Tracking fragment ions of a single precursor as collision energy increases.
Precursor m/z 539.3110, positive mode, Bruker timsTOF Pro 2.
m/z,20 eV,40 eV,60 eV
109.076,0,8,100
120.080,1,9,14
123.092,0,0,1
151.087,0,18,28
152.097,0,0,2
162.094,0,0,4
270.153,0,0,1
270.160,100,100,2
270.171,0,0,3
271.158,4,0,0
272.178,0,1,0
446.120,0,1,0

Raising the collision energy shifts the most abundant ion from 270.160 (C16H20N3O+) to 109.076 (C6H9N2+).
{"adduct": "[2M+H]+", "fragments": "270.160 C16H20N3O+, 151.087 C8H11N2O+, 120.080 C8H10N+, 109.076 C6H9N2+", "formula": "C16H19N3O", "smiles": "Cc1n[nH]c(C)c1CCC(=O)N1CCc2ccccc21"}
